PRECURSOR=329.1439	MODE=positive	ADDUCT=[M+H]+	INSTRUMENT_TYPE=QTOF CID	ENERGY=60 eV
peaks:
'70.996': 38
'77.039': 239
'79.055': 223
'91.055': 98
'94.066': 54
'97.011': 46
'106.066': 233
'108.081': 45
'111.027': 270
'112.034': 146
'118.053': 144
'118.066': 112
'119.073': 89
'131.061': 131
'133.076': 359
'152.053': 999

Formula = C17H20N4OS
Groups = amide, thiazole, pyrimidine
Smiles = O=C(NCc1nc2c(s1)CCCC2)C1CCc2ncncc2C1
